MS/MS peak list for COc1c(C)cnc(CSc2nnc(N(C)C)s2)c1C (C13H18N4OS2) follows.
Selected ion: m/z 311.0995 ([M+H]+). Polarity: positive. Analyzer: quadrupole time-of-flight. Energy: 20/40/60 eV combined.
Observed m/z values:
Intense: 182.0644 [C9H12NOS+]
Moderate: 120.0812 [C8H10N+] 130.0441 [C4H8N3S+] 136.0762 [C8H10NO+] 150.0921 [C9H12NO+] 151.0995 166.0327 [C8H8NOS+] 278.1203 311.0999 [C13H19N4OS2+]
Faint: 77.0392 91.0549 [C7H7+] 93.0704 108.0811 [C7H10N+] 121.0887 [C8H11N+] 122.0966 [C8H12N+] 148.0757 [C9H10NO+]
